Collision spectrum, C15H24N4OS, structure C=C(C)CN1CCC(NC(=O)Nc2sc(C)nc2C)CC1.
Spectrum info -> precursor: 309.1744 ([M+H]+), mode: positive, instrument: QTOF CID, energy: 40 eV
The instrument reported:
70.0648 <4> C4H8N+
70.9950 <4>
82.0650 <15> C5H8N+
84.0808 <22> C5H10N+
88.0214 <8>
96.0815 <2> C6H10N+
108.0812 <7> C7H10N+
110.0965 <9> C7H12N+
114.0009 <4>
123.1042 <4> C8H13N+
125.0710 <12> C6H9N2O+
136.1130 <13> C9H14N+
138.1282 <100> C9H16N+
155.0277 <11> C6H7N2OS+
181.1341 <26> C10H17N2O+
Collision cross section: 176.7
